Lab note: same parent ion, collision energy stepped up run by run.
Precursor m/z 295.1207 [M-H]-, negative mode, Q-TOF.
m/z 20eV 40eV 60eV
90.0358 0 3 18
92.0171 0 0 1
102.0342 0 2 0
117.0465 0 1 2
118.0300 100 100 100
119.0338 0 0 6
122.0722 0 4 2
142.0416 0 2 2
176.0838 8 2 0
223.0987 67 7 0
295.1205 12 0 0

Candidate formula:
C16H16N4O2
Identify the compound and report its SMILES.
CC(Oc1ccc(C#N)cc1)C(=O)Nc1cc(C2CC2)n[nH]1
Q: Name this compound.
2-(4-cyanophenoxy)-N-(3-cyclopropyl-1H-pyrazol-5-yl)propanamide
